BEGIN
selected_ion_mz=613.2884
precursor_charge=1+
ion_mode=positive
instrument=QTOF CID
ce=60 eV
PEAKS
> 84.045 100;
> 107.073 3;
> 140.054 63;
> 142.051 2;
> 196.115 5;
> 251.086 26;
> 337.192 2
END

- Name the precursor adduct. [2M+H]+
- Mass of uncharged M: 306.1402
- So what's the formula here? C16H22N2O2S
- Structure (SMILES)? C1CC(=O)NC1C(=O)Nc1ccc(SC(C)(C)C)cc1C
